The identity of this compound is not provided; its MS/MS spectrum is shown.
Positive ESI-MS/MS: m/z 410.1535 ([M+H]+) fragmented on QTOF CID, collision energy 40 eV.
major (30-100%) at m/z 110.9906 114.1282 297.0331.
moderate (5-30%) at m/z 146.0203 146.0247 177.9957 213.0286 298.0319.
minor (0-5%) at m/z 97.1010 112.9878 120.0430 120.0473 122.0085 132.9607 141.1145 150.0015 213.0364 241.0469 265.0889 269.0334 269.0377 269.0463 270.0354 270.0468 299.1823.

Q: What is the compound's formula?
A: C22H23N3O3S
Q: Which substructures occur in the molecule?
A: amide; benzene ring; piperidine; thiophene
Q: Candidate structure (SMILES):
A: C1C(C)CC(C)CN1C(=O)c1ccccc1NC(=O)c1ncoc1-c1cccs1
